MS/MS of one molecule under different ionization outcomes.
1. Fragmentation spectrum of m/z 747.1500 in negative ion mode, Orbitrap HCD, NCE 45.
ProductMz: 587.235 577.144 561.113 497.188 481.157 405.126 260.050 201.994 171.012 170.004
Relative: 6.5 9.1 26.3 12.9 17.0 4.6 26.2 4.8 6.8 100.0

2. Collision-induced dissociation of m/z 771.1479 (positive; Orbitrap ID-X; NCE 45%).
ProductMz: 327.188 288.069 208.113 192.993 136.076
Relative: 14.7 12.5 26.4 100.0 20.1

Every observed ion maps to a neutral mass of 748.1573 from 747.1500 as [M-H]-; 748.1587 from 771.1479 as [M+Na]+.
FORMULA: C37H36N2O9S3
FRAGMENTS: from the [M-H]- precursor, 587.235 C37H35N2O3S-, 171.012 C7H7O3S-, 170.004 C7H6O3S-
CLASS: Phenylmethylamines
SMILES: c1(CN(CC)c2ccc(C(=C3C=CC(=[N+](CC)Cc4cccc(S(=O)(=O)O)c4)C=C3)c3ccccc3S(=O)(=O)O)cc2)cccc(S(=O)(=O)[O-])c1
NAME: Brillant blue
